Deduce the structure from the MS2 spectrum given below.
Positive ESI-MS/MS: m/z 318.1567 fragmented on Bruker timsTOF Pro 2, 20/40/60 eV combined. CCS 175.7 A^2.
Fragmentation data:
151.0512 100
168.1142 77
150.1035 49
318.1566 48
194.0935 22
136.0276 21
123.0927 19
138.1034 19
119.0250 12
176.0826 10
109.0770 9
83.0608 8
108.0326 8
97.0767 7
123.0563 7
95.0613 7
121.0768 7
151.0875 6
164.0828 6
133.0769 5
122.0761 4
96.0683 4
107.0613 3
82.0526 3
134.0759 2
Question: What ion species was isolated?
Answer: [M+H]+
Question: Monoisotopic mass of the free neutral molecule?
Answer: 317.1488
Question: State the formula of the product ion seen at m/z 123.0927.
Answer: C7H11N2+
Question: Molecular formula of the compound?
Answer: C15H19N5O3
Question: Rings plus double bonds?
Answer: 9
Question: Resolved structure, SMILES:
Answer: COc1ccc(NC(=O)NC2CCOC2c2nccn2C)cn1
Question: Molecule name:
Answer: 1-(6-methoxypyridin-3-yl)-3-[(2S,3S)-2-(1-methyl-1H-imidazol-2-yl)oxolan-3-yl]urea
